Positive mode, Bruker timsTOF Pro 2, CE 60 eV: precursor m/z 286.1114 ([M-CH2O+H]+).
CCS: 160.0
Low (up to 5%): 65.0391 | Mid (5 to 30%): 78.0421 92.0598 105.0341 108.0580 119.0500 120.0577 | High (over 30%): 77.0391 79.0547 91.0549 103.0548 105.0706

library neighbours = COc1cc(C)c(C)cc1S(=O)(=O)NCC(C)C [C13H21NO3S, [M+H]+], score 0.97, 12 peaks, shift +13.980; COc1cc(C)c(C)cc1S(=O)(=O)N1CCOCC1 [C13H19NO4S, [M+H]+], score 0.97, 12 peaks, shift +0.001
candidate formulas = C10H17F4N5S (+1.9 ppm), C15H17N5OS (-2.2 ppm), C17H18ClN3O (+2.7 ppm), C18H13N5O (+8.5 ppm); 42 CHNOPSFCl formulas within 10 ppm
formula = C17H18ClN3O
diagnostic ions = 91.0549 = benzyl/tropylium; 77.0391 = phenyl
rdbe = 10
groups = urea, benzene ring, pyridine, aryl chloride
smiles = C1c2cccc(Cl)c2CCN1C(=O)NCc1ncccc1C
name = 5-chloro-N-[(3-methylpyridin-2-yl)methyl]-1,2,3,4-tetrahydroisoquinoline-2-carboxamide
